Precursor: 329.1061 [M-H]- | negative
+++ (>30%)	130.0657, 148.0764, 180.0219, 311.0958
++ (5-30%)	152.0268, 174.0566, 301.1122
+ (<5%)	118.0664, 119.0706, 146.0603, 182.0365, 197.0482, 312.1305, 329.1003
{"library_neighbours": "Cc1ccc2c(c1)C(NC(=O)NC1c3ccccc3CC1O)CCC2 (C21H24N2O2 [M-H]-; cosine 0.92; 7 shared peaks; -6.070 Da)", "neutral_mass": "330.1135", "formula": "C18H19ClN2O2", "precursor_ion": "C18H18ClN2O2-", "neutral_losses": "H2O (water) to 311.0958, CO (carbon monoxide) to 301.1122", "groups": "alcohol; urea; benzene ring; aryl chloride", "name": "1-[(4-chloro-3-methylphenyl)methyl]-3-(2-hydroxy-2,3-dihydro-1H-inden-1-yl)urea", "smiles": "Cc1cc(CNC(=O)NC2c3ccccc3CC2O)ccc1Cl", "instrument": "Bruker timsTOF Pro 2", "collision_energy": "20 eV", "ccs": "181.0"}
